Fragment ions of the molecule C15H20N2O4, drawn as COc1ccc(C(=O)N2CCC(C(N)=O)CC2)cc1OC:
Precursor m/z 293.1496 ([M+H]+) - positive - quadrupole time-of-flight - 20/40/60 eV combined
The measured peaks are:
m/z 77.040: 8 <C6H5+>
m/z 79.055: 2 <C6H7+>
m/z 92.026: 2 <C6H4O+>
m/z 94.042: 4 <C6H6O+>
m/z 109.066: 3 <C7H9O+>
m/z 121.029: 3 <C7H5O2+>
m/z 122.037: 5 <C7H6O2+>
m/z 137.060: 10 <C8H9O2+>
m/z 165.055: 100 <C9H9O3+>
m/z 293.151: 4 <C15H21N2O4+>
